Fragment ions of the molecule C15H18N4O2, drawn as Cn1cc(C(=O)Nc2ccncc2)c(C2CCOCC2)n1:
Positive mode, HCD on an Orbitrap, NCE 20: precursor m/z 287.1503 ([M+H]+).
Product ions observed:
96.0444;0.20, 147.0917;0.19 "C9H11N2+", 165.1025;0.08 "C9H13N2O+", 193.0974;0.74 "C10H13N2O2+", 287.1507;1.00 "C15H19N4O2+"
